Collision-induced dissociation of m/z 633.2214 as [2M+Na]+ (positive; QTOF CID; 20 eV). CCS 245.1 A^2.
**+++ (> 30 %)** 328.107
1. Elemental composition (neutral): C18H15N3O2
2. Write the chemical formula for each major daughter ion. 328.107 C18H15N3NaO2+
